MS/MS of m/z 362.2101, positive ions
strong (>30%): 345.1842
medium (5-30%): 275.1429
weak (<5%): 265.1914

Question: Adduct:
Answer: [M+NH4]+
Question: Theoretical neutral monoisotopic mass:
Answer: 344.1770
Question: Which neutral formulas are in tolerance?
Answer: C19H24F4O (-0.2 ppm), C17H29FN2S2 (+1.9 ppm), C16H28N2O4S (-2.0 ppm); 28 CHNOPSFCl formulas within 5 ppm
Question: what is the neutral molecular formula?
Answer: C16H28N2O4S
Question: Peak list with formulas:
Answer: 345.1842 C16H29N2O4S+; 275.1429 C12H23N2O3S+; 265.1914 C15H25N2O2+
Question: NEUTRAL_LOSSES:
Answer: H3N (ammonia from the adduct) to 345.1842
Question: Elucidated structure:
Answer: CC(C)C(=O)N1CCCN(C(=O)C2(S(C)(=O)=O)CCCC2)CC1
Question: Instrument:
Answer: Orbitrap ID-X
Question: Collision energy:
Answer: 20% (normalized)
